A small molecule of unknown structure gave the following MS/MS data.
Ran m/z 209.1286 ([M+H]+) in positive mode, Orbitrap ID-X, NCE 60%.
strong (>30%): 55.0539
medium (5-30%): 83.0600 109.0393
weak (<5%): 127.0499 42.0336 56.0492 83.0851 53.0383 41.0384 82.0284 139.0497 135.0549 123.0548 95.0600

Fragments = 127.0499 C5H7N2O2+; 109.0393 C5H5N2O+; 83.0851 C6H11+; 83.0600 C4H7N2+; 55.0539 C4H7+
Formula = C11H16N2O2
Name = 3-cyclohexyl-1-methyl-1H-pyrazole-4-carboxylic acid
Smiles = Cn1cc(C(=O)O)c(C2CCCCC2)n1
